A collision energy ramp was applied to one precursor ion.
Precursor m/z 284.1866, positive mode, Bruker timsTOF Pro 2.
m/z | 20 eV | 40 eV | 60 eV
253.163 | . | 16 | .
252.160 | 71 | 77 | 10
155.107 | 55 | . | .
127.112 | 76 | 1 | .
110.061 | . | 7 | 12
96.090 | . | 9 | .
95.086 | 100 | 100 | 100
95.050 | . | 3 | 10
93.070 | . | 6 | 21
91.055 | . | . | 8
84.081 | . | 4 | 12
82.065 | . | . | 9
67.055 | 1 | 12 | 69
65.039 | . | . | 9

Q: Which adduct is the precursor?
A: [M+H]+
Q: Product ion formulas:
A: 252.160 C14H22NO3+; 155.107 C9H15O2+; 127.112 C8H15O+; 110.061 C6H8NO+; 95.086 C7H11+; 95.050 C6H7O+; 93.070 C7H9+; 84.081 C5H10N+
Q: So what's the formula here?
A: C15H25NO4
Q: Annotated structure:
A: COCCC1(C(=O)N2CCC(C(=O)O)CC2)CCCC1
